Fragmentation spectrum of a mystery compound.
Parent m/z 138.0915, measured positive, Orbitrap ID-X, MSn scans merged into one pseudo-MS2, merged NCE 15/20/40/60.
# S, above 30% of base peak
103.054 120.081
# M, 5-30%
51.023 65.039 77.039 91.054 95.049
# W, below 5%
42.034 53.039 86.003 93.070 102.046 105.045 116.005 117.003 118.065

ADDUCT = [M+H]+
NEUTRAL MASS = 137.0841
PRECURSOR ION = C8H12NO+
FRAGMENTS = 120.081 C8H10N+, 103.054 C8H7+, 93.070 C7H9+, 91.054 C7H7+, 77.039 C6H5+
NEUTRAL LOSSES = H2O (water) to 120.081
DIAGNOSTIC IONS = 91.054 = benzyl/tropylium; 77.039 = phenyl
FORMULA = C8H11NO
RDBE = 4
CLASS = Amines
GROUPS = alcohol; primary amine; benzene ring
SMILES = NCC(O)c1ccccc1
NAME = 2-Amino-1-phenylethanol
